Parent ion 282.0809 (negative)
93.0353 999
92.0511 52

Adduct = [M-H]-
Formula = C13H17NO4S
Fragments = 93.0353 C6H5O-; 92.0511 C6H6N-
Rdbe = 6
Smiles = C1CS(=O)(=O)CCC1NC(=O)COc1ccccc1
Instrument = Bruker timsTOF Pro 2
Collision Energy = 60 eV
Ccs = 163.9
